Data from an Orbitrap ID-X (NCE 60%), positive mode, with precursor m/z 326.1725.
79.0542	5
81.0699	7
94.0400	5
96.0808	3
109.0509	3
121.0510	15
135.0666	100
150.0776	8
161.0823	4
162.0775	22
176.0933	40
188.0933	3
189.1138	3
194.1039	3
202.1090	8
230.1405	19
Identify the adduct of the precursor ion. [M+H]+. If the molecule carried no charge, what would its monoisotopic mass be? 325.1651. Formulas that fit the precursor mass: C16H19N7O (+0.4 ppm), C8H20F5N7O (+0.8 ppm), C21H21F2N (+3.1 ppm), C15H23F4NO2 (-3.9 ppm); 17 CHNOPSFCl formulas within 5 ppm. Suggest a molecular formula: C16H19N7O. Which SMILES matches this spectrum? Cc1nnc2c(N3CCCC(COc4ncccn4)C3)nccn12.
